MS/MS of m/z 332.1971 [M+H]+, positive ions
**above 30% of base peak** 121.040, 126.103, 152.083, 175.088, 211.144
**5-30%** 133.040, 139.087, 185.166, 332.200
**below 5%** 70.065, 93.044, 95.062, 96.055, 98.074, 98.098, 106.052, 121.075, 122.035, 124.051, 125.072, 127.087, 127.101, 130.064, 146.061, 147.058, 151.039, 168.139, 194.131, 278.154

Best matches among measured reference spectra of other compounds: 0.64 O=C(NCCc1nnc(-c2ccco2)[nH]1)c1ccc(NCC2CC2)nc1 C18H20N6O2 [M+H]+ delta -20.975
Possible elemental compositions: C18H25N3O3 (+0.7 ppm), C14H29F3NO2P (+3.1 ppm), C11H22FN9O2 (+5.4 ppm), C15H29N3O3S (-9.5 ppm); 23 CHNOPSFCl formulas within 10 ppm
Give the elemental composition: C18H25N3O3
Loss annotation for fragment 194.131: C8H10O2
SMILES: O=C(NC1CC(O)C12CCOCC2)c1ccc(NCC2CC2)nc1
Which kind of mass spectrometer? Bruker timsTOF Pro 2
Which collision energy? stepped 20/40/60 eV
CCS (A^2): 215.5
